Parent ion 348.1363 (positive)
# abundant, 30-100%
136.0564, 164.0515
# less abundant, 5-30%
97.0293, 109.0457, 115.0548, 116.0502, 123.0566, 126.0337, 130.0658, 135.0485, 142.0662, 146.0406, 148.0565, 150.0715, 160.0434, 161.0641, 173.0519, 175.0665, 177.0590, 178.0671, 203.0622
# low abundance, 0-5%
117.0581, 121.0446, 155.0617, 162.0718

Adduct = [M+H]+
Candidate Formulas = C17H18FN3O4 (+2.6 ppm), C10H21N9OS2 (-5.8 ppm), C8H17F4N9S (+7.6 ppm); 74 CHNOPSFCl formulas within 10 ppm
Formula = C17H18FN3O4
Smiles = COC1(c2nnc(COc3ccc4[nH]c(C)cc4c3F)o2)CCOC1
Name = 4-fluoro-5-{[5-(3-methoxyoxolan-3-yl)-1,3,4-oxadiazol-2-yl]methoxy}-2-methyl-1H-indole
Instrument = Bruker timsTOF Pro 2
Collision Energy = 60 eV
Ccs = 180.1
